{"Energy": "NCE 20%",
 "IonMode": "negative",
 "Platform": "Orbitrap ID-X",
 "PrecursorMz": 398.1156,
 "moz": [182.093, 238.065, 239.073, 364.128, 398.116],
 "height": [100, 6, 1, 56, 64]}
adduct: [M-H]-
candidate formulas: C18H20F3N3O2S (+0.1 ppm), C10H24F2N3O9P (+2.6 ppm), C14H27FN3O3PS2 (+3.3 ppm), C9H21ClF3N7O5 (-4.0 ppm); 72 CHNOPSFCl formulas within 5 ppm
formula: C18H20F3N3O2S
precursor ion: C18H19F3N3O2S-
rdbe: 9
groups: amide, primary amine, benzene ring, thiazole, trifluoromethyl
smiles: NC(C(=O)Nc1ncc(Cc2ccc(C(F)(F)F)cc2)s1)C1CCOCC1
